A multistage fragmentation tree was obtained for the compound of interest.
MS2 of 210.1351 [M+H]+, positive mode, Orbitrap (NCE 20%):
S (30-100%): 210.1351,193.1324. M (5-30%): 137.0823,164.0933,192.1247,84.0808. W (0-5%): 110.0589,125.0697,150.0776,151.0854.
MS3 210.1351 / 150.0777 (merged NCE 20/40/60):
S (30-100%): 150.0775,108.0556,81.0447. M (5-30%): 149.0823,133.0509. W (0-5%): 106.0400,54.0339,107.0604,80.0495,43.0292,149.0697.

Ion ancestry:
C9H16N5O+, minus C3H8O gives C6H8N5+
Question: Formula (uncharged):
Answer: C9H15N5O
Question: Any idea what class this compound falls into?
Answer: Organonitrogen compounds / Amines
Question: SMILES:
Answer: On1c(N)cc(N2CCCCC2)nc1=N
Question: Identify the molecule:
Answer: minoxidil
